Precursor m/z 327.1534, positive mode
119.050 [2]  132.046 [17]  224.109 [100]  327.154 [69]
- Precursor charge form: [M+H]+
- What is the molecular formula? C19H22N2OS
- Ion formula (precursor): C19H23N2OS+
- Main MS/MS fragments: 224.109 C15H14NO+; 132.046 C8H6NO+
- Annotation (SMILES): Cc1ccc(C(=O)Nc2ccccc2CN2CCSCC2)cc1
- Instrument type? Bruker timsTOF Pro 2
- Which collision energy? 20 eV
- Collision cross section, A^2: 179.3
